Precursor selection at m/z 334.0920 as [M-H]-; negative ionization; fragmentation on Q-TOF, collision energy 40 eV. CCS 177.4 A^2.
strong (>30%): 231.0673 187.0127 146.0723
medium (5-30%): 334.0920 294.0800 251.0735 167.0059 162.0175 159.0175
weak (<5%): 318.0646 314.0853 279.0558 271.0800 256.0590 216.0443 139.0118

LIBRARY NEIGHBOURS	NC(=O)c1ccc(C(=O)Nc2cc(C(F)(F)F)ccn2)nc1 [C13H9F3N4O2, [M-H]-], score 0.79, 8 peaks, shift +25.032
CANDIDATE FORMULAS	C15H12F3N5O (-0.4 ppm), C11H23ClFNO5S (+6.9 ppm), C15H17F4NOS (+7.7 ppm); 68 CHNOPSFCl formulas within 10 ppm
FORMULA	C15H12F3N5O
GROUPS	amide, pyridine, pyrazole, trifluoromethyl
SMILES	c12cc(C(=O)Nc3cc(C(F)(F)F)ccn3)cnc1n(C)nc2C
